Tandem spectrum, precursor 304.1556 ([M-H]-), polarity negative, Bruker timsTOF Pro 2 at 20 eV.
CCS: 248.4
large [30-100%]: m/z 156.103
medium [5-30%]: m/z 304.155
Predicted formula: C17H23NO4
Product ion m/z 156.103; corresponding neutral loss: C9H8O2
Candidate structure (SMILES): COc1cccc(CC(=O)N2CCCCC2CCC(=O)O)c1
Q: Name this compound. 3-{1-[2-(3-methoxyphenyl)acetyl]piperidin-2-yl}propanoic acid
